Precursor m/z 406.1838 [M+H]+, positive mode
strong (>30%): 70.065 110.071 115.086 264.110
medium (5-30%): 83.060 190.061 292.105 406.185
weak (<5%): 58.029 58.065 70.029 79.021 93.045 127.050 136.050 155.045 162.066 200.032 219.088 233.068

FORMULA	C17H23N7O5
FRAGMENTS	115.086 C5H11N2O+; 110.071 C5H8N3+; 70.065 C4H8N+
NAME	Taltirelin
SMILES	CN1C(=O)CC(C(=O)NC(Cc2cnc[nH]2)C(=O)N2CCCC2C(N)=O)NC1=O
INSTRUMENT	Orbitrap ID-X
COLLISION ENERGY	merged NCE 20/30/60
